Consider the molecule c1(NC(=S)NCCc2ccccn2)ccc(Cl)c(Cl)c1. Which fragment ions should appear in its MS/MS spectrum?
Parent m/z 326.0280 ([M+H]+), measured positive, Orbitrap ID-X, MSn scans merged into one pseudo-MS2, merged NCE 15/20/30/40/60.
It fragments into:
Mid (5–30 %)	51.0229 / 78.0337 [C5H4N+] / 93.0572 [C6H7N+] / 123.0916 [C7H11N2+] / 326.0281 [C14H14Cl2N3S+]
High (> 30 %)	106.0650 [C7H8N+] / 165.0481 [C8H9N2S+]
